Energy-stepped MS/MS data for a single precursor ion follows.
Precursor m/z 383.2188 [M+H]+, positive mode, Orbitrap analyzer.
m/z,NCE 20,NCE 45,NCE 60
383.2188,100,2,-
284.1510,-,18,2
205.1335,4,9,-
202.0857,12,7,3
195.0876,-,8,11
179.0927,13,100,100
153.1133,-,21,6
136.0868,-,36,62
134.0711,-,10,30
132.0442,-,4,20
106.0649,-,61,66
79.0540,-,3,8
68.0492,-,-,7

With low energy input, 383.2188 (C20H27N6O2+) is the prominent product ion; with high energy input, 179.0927 (C8H11N4O+) is.
Q: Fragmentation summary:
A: 284.1510 C15H18N5O+; 202.0857 C12H12NO2+; 179.0927 C8H11N4O+; 153.1133 C7H13N4+; 136.0868 C7H10N3+; 134.0711 C7H8N3+; 132.0442 C8H6NO+; 106.0649 C7H8N+
Q: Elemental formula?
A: C20H26N6O2
Q: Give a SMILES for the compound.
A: Cc1nnc2n1CC(NC(=O)Nc1cccc(CN3CCCCC3=O)c1)CC2
